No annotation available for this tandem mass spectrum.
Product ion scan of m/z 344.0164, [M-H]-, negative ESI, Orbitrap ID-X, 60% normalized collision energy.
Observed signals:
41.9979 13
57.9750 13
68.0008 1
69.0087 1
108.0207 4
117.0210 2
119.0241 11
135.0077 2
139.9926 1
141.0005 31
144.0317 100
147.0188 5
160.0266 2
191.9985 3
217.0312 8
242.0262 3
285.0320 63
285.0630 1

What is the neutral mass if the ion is [M-H]-? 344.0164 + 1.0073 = 345.0237 Da.
5 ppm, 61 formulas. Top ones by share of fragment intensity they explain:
C15H11N3O3S2 -1.5 ppm, 100%
C9H10F3N3O6S -1.6 ppm, 100%
C12H9F2N3O5S +1.7 ppm, 75%
C13H5F2N7OS -2.2 ppm, 81%
C8H14ClFN5O3PS +2.7 ppm, 76%
Tied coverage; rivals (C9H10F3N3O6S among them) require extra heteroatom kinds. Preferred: C15H11N3O3S2, -1.5 ppm, RDBE 12.
Annotated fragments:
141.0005 C6H5O2S-, loss of C9H5N3OS
41.9979 CNO-, loss of C14H10N2O2S2; cyanate
The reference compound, O=C(Nc1nncs1)c1ccc(S(=O)(=O)c2ccccc2)cc1, has the formula C15H11N3O3S2.
